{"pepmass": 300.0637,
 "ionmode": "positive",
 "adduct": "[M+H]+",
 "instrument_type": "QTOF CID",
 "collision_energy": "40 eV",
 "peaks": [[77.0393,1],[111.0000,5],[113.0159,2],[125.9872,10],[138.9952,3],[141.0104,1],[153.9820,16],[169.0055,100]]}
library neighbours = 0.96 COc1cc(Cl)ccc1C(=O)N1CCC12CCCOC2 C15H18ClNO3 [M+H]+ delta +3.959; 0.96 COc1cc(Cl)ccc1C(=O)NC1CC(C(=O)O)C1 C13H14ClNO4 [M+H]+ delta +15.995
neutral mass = 299.0561
formula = C13H14ClNO5
rdbe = 7
smiles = COc1cccc(Cl)c1C(=O)N1CCOC(C(=O)O)C1
